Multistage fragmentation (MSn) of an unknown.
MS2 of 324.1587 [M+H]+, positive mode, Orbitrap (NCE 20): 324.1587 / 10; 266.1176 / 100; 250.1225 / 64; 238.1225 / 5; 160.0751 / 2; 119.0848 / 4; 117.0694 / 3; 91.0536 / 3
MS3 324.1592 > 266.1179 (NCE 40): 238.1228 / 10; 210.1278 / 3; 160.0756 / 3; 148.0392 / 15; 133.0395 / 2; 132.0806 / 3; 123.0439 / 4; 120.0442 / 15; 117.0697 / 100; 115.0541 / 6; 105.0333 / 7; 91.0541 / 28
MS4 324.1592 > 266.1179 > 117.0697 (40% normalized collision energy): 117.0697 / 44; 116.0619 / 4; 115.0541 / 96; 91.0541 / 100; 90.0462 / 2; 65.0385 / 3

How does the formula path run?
C20H22NO3+ -(C3H6O)-> C17H16NO2+ -(C8H7NO2)-> C9H9+
formula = C20H21NO3
smiles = O=C(Nc1cccc(C2OCCCO2)c1)C1(c2ccccc2)CC1
